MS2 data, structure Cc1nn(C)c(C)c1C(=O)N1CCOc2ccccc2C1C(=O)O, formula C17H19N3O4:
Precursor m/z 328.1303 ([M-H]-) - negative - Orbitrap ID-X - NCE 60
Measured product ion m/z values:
>30%: [178.0979, 109.0766, 41.9981]
5-30%: [162.0667, 153.0663, 151.0870, 136.0636, 107.0610, 94.0531, 40.0188]
<5%: [176.0822, 93.0453, 68.0136]
